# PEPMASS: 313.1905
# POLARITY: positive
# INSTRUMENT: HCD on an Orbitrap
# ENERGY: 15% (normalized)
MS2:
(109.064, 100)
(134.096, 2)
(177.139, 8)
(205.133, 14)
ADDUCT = [M+H]+
CANDIDATE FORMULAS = C14H25ClN6 (+1.0 ppm), C19H24N2O2 (-1.8 ppm), C12H24N8S (-4.0 ppm); 13 CHNOPSFCl formulas within 5 ppm
FORMULA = C19H24N2O2
FRAGMENTS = 205.133 C12H17N2O+, 177.139 C11H17N2+, 109.064 C7H9O+
